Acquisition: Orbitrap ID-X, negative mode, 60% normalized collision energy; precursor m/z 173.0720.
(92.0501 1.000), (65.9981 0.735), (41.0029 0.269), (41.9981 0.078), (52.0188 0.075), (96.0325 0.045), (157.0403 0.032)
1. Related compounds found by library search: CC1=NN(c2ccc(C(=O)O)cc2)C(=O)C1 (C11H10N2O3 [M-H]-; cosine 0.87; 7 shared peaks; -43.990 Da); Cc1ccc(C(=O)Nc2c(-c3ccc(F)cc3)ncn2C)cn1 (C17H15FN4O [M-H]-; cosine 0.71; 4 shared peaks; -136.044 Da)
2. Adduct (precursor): [M-H]-
3. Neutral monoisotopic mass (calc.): 174.0793
4. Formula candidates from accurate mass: C10H10N2O (-0.2 ppm)
5. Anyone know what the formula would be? C10H10N2O
6. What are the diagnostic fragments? 41.9981 = cyanate
7. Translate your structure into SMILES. C1(=O)CC(C)=NN1c1ccccc1
8. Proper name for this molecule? edaravone
